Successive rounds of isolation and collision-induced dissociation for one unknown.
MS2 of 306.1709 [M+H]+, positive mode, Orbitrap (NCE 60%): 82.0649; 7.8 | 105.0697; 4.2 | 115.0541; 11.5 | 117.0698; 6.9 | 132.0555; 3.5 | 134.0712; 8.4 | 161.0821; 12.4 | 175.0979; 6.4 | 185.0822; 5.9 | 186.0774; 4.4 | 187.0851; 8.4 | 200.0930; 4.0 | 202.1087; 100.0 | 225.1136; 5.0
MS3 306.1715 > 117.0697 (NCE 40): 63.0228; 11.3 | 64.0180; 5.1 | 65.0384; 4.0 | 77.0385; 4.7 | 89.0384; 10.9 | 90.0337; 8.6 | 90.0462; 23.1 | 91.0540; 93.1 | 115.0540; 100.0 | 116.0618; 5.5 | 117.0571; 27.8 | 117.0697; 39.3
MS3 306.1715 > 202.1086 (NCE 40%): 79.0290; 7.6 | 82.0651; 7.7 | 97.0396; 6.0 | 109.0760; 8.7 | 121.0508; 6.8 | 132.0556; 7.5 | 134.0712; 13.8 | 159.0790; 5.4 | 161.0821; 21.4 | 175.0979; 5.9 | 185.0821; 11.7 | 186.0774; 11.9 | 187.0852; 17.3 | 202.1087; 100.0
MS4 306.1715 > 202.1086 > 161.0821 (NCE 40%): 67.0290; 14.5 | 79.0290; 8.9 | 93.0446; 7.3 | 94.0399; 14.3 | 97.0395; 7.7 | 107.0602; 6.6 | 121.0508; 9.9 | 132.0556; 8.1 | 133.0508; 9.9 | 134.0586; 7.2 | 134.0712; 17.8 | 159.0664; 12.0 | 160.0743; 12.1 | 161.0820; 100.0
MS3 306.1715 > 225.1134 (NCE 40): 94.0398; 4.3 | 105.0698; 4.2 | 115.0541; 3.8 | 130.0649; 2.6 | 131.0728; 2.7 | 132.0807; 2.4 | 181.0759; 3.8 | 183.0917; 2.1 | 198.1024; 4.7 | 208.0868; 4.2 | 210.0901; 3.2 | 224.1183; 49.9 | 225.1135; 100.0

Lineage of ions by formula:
C18H20N5+ -(C9H11N5)-> C9H9+
C18H20N5+ -(C8H8)-> C10H12N5+ -(C2H3N)-> C8H9N4+
Question: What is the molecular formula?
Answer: C18H19N5
Question: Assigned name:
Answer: 2-[3-(3,5-dimethyl-1H-pyrazol-1-yl)pyrazin-2-yl]-1,2,3,4-tetrahydroisoquinoline
Question: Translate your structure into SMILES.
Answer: Cc1cc(C)n(-c2nccnc2N2CCc3ccccc3C2)n1
